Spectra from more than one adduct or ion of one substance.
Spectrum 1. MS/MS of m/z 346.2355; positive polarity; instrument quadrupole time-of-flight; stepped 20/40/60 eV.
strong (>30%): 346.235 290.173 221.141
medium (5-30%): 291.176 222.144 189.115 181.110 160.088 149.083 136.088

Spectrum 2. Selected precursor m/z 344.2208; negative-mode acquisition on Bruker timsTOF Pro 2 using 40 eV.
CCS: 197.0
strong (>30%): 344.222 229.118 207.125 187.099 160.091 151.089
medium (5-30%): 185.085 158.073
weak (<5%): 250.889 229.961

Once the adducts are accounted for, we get 345.2282 from 346.2355 as [M+H]+, 345.2281 from 344.2208 as [M-H]-.
Suggest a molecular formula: C17H27N7O. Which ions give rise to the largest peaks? from the [M-H]- precursor, 207.125 C10H15N4O-; 187.099 C10H11N4-; 185.085 C10H9N4-; 158.073 C9H8N3-; 151.089 C8H11N2O-. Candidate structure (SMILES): COC1CC(c2nc(C3CC3)n[nH]2)N(Cc2ncnn2C(C)(C)C)C1.
